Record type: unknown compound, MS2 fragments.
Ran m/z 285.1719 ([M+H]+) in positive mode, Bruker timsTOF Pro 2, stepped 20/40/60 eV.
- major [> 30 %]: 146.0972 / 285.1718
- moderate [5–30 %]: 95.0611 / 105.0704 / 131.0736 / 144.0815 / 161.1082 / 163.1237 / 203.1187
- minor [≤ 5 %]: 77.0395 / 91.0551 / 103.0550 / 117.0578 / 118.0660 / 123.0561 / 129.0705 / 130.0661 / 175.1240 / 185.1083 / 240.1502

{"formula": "C16H20N4O", "smiles": "n1c(CNC(=O)Cn2cc(C)cn2)ccc2c1CCCC2", "name": "2-(4-methyl-1H-pyrazol-1-yl)-N-[(5,6,7,8-tetrahydroquinolin-2-yl)methyl]acetamide"}
